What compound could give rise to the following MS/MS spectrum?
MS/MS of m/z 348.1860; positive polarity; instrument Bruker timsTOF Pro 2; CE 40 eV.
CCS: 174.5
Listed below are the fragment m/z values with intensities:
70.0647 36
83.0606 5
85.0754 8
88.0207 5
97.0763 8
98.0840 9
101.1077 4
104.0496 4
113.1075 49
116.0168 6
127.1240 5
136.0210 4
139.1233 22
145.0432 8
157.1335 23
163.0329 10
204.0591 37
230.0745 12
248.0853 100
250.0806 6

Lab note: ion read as [M+H]+, so M = 348.1860 - 1.0073 = 347.1787 Da.
My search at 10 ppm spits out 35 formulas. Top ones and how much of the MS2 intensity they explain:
C17H25N5OS +2.1 ppm, 82%
C16H27ClFN3O2 +3.3 ppm, 77%
C15H27FN3O3P +3.8 ppm, 81%
C14H23F2N5O3 +5.3 ppm, 77%
Most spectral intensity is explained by C17H25N5OS; it sits at +2.1 ppm with RDBE 8.
Observed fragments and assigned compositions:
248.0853 C12H14N3OS+, loss of C5H12N2
204.0591 C10H10N3S+, loss of C7H16N2O
157.1335 C8H17N2O+, loss of C9H9N3S
113.1075 C6H13N2+, loss of C11H13N3OS
70.0647 C4H8N+, loss of C13H18N4OS
Fragment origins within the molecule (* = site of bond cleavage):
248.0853 *CC(O)CN(C)c1nc(-c2ccccc2)ns1
204.0591 *CN(C)c1nc(-c2ccccc2)ns1
157.1335 *CC(O)CN1CCN(C)CC1
113.1075 *CN1CCN(C)CC1
Best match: CN1CCN(CC(O)CN(C)c2nc(-c3ccccc3)ns2)CC1 [C17H25N5OS]
